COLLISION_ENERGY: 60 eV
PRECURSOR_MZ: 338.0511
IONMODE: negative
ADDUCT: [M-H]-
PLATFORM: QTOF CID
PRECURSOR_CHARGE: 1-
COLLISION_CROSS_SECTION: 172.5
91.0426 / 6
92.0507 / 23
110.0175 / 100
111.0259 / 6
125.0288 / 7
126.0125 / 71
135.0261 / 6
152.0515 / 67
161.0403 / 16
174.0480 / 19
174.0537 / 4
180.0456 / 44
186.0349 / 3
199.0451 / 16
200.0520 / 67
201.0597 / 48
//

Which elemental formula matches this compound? C15H14FNO5S
Which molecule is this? 2-(3-ethoxy-4-fluorobenzenesulfonamido)benzoic acid
Structure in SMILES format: CCOc1cc(S(=O)(=O)Nc2ccccc2C(=O)O)ccc1F
